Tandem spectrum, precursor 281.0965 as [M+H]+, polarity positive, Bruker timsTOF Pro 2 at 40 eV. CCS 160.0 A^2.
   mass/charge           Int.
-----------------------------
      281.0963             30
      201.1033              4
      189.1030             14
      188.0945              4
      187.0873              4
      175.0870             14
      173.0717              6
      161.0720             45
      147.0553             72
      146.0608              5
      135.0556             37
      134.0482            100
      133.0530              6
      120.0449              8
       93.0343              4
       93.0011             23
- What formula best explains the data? C13H16N2O3S
- Which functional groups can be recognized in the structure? aniline nitrogen, benzene ring
- Please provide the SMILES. CC1CN(c2nc3ccccc3o2)CCS(=O)(=O)C1
